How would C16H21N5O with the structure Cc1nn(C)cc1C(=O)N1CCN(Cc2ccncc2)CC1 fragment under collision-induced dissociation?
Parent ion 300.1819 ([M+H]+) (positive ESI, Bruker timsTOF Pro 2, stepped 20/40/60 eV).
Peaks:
|m/e|norm. int. (%)|
|---:|---:|
|80.051|9|
|123.057|100|
|300.183|5|
CCS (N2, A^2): 185.0
